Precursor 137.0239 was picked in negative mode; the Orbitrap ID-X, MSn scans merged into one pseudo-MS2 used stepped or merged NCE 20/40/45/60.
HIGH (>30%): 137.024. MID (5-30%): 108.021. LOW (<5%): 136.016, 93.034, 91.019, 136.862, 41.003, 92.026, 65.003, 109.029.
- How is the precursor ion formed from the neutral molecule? [M-H]-
- Monoisotopic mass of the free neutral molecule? 138.0317
- Formula: C7H6O3
- Which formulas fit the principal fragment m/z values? 108.021 C6H4O2-
- Class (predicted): Organic oxygen compounds > Organooxygen compounds > Carbonyl compounds
- Groups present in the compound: aldehyde, phenol, benzene ring
- Propose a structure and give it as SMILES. O=Cc1ccc(O)c(O)c1
- Record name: 3,4-Dihydroxybenzaldehyde
- Where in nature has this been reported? Salvia miltiorrhiza, Phellinus linteus, Actaea racemosa, Vitis vinifera and others
